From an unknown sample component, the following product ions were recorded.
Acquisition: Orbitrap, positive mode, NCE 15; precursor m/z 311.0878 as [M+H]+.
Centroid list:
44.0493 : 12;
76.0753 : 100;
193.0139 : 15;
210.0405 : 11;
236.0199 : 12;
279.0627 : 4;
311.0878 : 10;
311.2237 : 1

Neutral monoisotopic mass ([M+H]+): 311.0878 - 1.0073 = 310.0805 Da
We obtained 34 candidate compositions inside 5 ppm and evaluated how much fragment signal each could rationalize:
C9H10F4N6O2 +1.2 ppm, 100%
C14H18N2O2S2 -1.4 ppm, 100%
C14H10N6O3 -2.9 ppm, 100%
No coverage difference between C14H18N2O2S2 and C14H10N6O3 was observed; formula = C14H18N2O2S2 (-1.4 ppm, RDBE 7).
Can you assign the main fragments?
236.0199 C11H10NOS2+, loss of C3H9NO
210.0405 C10H12NS2+, loss of C4H7NO2
193.0139 C10H9S2+, loss of C4H10N2O2
76.0753 C3H10NO+, loss of C11H9NOS2
44.0493 C2H6N+, loss of C12H13NO2S2
With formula C14H18N2O2S2, the structure that explains the spectrum is COCCNC(=O)NCCc1ccc(-c2cccs2)s1.
